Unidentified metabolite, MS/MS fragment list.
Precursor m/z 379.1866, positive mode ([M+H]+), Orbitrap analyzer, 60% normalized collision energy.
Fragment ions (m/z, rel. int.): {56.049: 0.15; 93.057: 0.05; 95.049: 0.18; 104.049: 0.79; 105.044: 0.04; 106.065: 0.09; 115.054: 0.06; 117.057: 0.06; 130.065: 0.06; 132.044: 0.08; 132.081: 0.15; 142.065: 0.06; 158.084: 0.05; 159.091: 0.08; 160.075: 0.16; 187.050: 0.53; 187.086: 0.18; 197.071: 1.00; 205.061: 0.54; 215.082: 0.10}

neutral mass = 378.1804
precursor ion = C20H23N6O2+
fragments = 197.071 C12H9N2O+; 187.086 C11H11N2O+; 187.050 C10H7N2O2+
formula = C20H22N6O2
rdbe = 13
groups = amide; benzene ring; piperazine; pyrazole; pyrimidine
smiles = CCOc1cn(-c2ccccc2)nc1C(=O)N1CCN(c2ncccn2)CC1
